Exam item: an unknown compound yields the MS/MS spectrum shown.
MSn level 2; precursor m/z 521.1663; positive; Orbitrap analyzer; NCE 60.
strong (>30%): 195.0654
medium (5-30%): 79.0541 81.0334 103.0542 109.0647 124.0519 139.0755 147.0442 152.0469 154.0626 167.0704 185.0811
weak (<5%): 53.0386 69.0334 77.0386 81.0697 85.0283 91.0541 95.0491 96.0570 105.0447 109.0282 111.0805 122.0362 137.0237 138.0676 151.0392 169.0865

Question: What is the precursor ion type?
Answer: [M+H]+
Question: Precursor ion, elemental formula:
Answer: C25H29O12+
Question: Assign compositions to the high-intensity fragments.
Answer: 195.0654 C10H11O4+; 154.0626 C8H10O3+; 152.0469 C8H8O3+; 139.0755 C8H11O2+; 103.0542 C8H7+
Question: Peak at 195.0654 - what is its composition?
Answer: C10H11O4+
Question: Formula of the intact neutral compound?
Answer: C25H28O12
Question: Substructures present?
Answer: carboxylic acid, ester, alcohol, methoxy, glycoside, benzene ring
Question: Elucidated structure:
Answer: COc1cc(C(=O)OCC2OC(Oc3ccccc3C=CC(=O)O)C(O)C(O)C2O)cc(OC)c1OC
